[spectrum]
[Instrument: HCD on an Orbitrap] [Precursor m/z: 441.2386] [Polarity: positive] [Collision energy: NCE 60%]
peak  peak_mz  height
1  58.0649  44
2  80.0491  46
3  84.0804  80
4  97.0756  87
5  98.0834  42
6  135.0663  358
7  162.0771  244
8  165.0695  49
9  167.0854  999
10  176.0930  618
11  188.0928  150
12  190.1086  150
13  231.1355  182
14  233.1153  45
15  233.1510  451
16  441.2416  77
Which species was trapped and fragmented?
[M+H]+
Anyone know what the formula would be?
C26H28N6O
Best-matching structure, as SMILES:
Cc1nnc2ccc(N3CCCN(C(=O)CC(c4ccccc4)c4ccccc4)CC3)nn12
